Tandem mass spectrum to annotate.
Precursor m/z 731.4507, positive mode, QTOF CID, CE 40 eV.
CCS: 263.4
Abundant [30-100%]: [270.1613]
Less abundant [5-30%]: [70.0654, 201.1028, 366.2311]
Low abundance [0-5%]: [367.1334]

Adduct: [2M+H]+
Neutral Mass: 365.2216
Fragments: 366.2311 C21H28N5O+; 270.1613 C16H20N3O+; 201.1028 C12H13N2O+; 70.0654 C4H8N+
Diagnostic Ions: 70.0654 = pyrrolinium (proline/pyrrolidine immonium)
Formula: C21H27N5O
Smiles: Cc1n[nH]c(C)c1C1CCCN1C(=O)NCCc1c[nH]c2c(C)cccc12
